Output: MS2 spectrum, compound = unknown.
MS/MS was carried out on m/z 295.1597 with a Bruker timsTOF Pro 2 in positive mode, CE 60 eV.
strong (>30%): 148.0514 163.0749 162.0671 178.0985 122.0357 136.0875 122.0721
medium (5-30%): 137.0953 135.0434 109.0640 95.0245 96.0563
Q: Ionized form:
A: [M+H]+
Q: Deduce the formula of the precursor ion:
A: C14H23N4OS+
Q: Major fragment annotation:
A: 178.0985 C9H12N3O+, 163.0749 C8H9N3O+, 162.0671 C8H8N3O+, 136.0875 C7H10N3+, 135.0434 C6H5N3O+, 122.0357 C5H4N3O+, 96.0563 C4H6N3+
Q: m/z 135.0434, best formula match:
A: C6H5N3O+
Q: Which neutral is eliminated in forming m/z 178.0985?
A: C5H11NS
Q: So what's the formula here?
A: C14H22N4OS
Q: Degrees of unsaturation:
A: 6
Q: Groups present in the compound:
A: urea, thioether, pyrimidine
Q: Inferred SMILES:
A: CSC1(CNC(=O)Nc2cnc(C(C)(C)C)nc2)CC1
